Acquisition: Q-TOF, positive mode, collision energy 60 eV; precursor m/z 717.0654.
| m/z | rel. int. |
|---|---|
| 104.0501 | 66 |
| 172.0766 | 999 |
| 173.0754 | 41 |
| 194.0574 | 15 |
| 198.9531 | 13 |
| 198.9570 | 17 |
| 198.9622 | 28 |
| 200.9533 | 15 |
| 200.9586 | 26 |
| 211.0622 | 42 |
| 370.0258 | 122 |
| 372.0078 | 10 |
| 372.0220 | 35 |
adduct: [2M+Na]+
neutral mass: 347.0383
formula: C17H14ClNO3S
precursor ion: C34H28Cl2N2NaO6S2+
groups: sulfone; benzene ring; aryl chloride
smiles: Cc1oc(-c2ccccc2)nc1CS(=O)(=O)c1cccc(Cl)c1
